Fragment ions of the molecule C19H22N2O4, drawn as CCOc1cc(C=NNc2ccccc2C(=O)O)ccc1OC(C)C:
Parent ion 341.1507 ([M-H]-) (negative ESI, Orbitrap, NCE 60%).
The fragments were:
91.042   13;
92.050   100;
133.016   63;
134.024   38;
142.065   29;
170.060   30;
225.065   9
